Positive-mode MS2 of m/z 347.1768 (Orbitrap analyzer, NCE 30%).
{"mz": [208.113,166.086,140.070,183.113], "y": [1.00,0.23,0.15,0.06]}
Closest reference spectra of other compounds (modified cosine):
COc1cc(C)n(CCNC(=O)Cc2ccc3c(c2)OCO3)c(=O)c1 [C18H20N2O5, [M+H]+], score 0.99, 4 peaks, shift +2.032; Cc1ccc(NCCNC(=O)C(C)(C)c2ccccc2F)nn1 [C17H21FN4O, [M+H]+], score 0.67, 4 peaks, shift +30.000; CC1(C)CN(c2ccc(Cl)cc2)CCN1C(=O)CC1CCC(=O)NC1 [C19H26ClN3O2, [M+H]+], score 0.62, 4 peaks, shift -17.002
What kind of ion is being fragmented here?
[M+H]+
Monoisotopic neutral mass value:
346.1693
Best-fit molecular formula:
C19H23FN2O3
Product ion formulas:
208.113 C12H15FNO+, 183.113 C9H15N2O2+, 166.086 C9H12NO2+, 140.070 C7H10NO2+
Which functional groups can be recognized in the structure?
amide; methoxy; benzene ring; pyridine; aryl fluoride
Assigned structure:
COc1cc(C)n(CCNC(=O)CCc2ccc(F)c(C)c2)c(=O)c1
